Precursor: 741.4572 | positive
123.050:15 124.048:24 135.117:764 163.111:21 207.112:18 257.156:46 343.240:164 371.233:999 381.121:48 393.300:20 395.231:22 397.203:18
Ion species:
[2M+H]+
Top-ranked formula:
C22H30N2O3
Detected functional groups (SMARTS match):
amide; piperazine; furan
What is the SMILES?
CCc1occc1C(=O)N1CCN(C(=O)C23CC4CC(CC(C4)C2)C3)CC1
Instrument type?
Bruker timsTOF Pro 2
Which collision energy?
stepped 20/40/60 eV
CCS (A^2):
280.2
